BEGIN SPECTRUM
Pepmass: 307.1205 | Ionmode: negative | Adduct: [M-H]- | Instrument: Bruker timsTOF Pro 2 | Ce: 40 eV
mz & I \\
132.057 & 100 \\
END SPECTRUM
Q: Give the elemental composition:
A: C17H16N4O2
Q: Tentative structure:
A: NC(=O)c1ccc(CCC(=O)Nc2nc3ccccc3[nH]2)cc1
